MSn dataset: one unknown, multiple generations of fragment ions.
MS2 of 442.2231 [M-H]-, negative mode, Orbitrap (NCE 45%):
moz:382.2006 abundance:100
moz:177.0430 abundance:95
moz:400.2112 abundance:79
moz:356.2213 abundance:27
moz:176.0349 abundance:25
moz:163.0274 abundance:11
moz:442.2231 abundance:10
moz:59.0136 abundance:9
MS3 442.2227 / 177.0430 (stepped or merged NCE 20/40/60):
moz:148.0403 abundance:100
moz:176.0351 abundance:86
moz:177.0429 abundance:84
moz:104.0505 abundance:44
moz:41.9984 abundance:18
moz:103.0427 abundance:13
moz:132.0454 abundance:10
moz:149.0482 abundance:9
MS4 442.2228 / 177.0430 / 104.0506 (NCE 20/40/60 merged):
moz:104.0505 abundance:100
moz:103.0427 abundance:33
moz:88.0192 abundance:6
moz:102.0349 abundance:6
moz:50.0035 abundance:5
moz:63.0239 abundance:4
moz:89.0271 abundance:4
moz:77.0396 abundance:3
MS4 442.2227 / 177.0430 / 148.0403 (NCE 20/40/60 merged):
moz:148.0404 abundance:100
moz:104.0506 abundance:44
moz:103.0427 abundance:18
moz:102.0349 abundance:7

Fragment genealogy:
C25H32NO6-, minus C16H25O3 gives C9H7NO3-, minus C2HO3 gives C7H6N-
C25H32NO6-, minus C16H25O3 gives C9H7NO3-, minus CHO gives C8H6NO2-
1. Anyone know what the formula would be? C25H33NO6
2. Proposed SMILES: CC(=O)OC1CC2(C)C(CCC(C)C23Cc2c(O)cc4c(c2O3)CNC4=O)C(C)(C)C1O
3. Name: Stachyin A
